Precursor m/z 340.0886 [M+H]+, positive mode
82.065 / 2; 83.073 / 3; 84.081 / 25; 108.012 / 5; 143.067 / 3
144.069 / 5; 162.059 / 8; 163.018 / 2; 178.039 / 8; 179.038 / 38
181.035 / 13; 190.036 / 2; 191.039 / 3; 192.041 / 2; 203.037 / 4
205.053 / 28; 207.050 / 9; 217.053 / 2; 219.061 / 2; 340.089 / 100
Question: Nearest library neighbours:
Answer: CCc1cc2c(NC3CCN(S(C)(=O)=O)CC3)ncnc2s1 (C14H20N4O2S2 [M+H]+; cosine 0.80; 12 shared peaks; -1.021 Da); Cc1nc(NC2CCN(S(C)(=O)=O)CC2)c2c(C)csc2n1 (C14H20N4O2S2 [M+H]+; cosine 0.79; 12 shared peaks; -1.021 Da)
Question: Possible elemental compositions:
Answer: C15H18ClN3O2S (+1.5 ppm), C10H19Cl2N7S (+4.0 ppm), C9H18F4N3O2PS (+5.8 ppm), C18H14FN3OS (-8.4 ppm); 90 CHNOPSFCl formulas within 10 ppm
Question: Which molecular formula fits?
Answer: C15H18ClN3O2S
Question: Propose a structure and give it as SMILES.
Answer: CS(=O)(=O)N1CCC(Nc2ccnc3ccc(Cl)cc23)CC1
Question: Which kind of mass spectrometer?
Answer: Bruker timsTOF Pro 2
Question: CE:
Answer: 20/40/60 eV combined
Question: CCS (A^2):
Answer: 172.8
